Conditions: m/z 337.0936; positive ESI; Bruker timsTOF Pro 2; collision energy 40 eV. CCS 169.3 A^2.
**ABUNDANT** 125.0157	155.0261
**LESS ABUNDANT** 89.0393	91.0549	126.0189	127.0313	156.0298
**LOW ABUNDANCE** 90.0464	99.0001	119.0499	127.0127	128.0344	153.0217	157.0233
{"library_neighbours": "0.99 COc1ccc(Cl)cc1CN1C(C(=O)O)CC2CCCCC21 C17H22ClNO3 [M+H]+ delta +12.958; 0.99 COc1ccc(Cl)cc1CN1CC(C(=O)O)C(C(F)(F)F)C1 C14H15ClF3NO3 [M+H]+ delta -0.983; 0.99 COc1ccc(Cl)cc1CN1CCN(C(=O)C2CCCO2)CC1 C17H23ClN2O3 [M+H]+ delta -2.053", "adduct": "[M+H]+", "formula": "C14H16ClF3N2O2", "smiles": "COc1ccc(Cl)cc1CN1CC(C(N)=O)C(C(F)(F)F)C1", "name": "(3S,4S)-1-[(5-chloro-2-methoxyphenyl)methyl]-4-(trifluoromethyl)pyrrolidine-3-carboxamide"}
